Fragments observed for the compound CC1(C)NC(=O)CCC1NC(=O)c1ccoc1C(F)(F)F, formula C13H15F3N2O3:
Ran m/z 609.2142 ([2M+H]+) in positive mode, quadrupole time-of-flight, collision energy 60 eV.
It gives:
109.066 = 6
126.092 = 19 = C7H12NO+
160.021 = 4
163.001 = 100 = C6H2F3O2+
288.084 = 13 = C13H13F3NO3+
Collision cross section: 227.2
